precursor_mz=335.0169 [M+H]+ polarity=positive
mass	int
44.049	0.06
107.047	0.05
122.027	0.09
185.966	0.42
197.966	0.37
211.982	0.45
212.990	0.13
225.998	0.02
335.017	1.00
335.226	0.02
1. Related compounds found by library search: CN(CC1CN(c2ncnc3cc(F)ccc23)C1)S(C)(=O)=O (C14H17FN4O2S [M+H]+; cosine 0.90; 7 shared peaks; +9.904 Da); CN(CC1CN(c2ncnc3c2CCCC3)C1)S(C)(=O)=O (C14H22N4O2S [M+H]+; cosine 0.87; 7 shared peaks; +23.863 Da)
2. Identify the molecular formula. C10H15BrN4O2S
3. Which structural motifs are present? sulfonamide; pyrimidine; aryl bromide
4. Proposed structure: C1(CN(C)S(C)(=O)=O)CN(c2ncc(Br)cn2)C1
5. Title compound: N-{[1-(5-bromopyrimidin-2-yl)azetidin-3-yl]methyl}-N-methylmethanesulfonamide
6. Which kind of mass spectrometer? Orbitrap ID-X
7. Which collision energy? stepped or merged NCE 20/45/60
